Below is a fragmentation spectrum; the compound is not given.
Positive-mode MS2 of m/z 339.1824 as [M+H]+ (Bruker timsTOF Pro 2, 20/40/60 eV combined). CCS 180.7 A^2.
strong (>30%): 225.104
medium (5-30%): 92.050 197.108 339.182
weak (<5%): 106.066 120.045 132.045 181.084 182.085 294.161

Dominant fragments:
294.161 C18H20N3O+, 225.104 C14H13N2O+, 197.108 C13H13N2+, 182.085 C12H10N2+, 106.066 C7H8N+, 92.050 C6H6N+
What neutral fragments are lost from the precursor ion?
CH3NO (formamide (or NH3 + CO)) to 294.161
Which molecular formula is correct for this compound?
C19H22N4O2
SMILES:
C(=O)(Nc1ccccc1CN1CCCC1C(N)=O)c1cccc(C)n1
Substance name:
N-{2-[(2-carbamoylpyrrolidin-1-yl)methyl]phenyl}-6-methylpyridine-2-carboxamide
